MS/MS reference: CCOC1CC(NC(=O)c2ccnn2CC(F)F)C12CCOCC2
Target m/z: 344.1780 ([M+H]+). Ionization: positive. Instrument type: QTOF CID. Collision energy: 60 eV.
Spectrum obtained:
* [77.0392 12]
* [84.0251 14]
* [91.0546 8] C7H7+
* [93.0457 8]
* [95.0245 8] C4H3N2O+
* [113.0521 17]
* [139.0312 100]
* [159.0375 20] C6H5F2N2O+
CCS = 182.8
